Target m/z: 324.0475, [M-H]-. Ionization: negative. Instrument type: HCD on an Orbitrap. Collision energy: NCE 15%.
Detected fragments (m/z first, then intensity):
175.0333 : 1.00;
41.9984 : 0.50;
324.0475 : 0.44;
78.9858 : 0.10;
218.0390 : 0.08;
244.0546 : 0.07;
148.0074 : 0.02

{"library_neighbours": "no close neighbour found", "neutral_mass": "325.0555", "candidate_formulas": "C10H13F2N3O5S (+1.2 ppm), C8H15F4N3O2S2 (+1.8 ppm), C13H15N3O3S2 (-2.2 ppm), C8H18F2NO6PS (-3.9 ppm); 41 CHNOPSFCl formulas within 5 ppm", "formula": "C13H15N3O3S2", "smiles": "CS(=O)(=O)CCNC(=O)Nc1cc(-c2ccccc2)ns1", "name": "3-(2-methanesulfonylethyl)-1-(3-phenyl-1,2-thiazol-5-yl)urea"}
